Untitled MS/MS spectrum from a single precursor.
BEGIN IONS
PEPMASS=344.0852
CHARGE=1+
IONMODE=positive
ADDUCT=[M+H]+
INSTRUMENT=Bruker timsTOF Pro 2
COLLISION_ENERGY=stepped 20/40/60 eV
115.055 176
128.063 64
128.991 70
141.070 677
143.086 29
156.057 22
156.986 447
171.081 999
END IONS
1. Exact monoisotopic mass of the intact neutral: 343.0775
2. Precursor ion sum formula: C19H16ClFNO2+
3. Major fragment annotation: 156.986 C7H3ClFO+; 141.070 C11H9+; 128.991 C6H3ClF+; 128.063 C10H8+; 115.055 C9H7+
4. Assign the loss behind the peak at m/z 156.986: C12H13NO
5. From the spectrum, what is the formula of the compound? C19H15ClFNO2
6. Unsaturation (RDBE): 12
7. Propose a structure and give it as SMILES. COc1ccc2ccccc2c1CNC(=O)c1ccc(F)cc1Cl
8. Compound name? 2-chloro-4-fluoro-N-[(2-methoxynaphthalen-1-yl)methyl]benzamide
